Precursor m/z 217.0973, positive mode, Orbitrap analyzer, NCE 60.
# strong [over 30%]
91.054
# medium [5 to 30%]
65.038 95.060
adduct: [M+H]+
formula: C12H12N2O2
rdbe: 8
groups: carboxylic acid; benzene ring; pyrazole
smiles: Cn1ncc(C(=O)O)c1Cc1ccccc1
name: 5-benzyl-1-methyl-1H-pyrazole-4-carboxylic acid
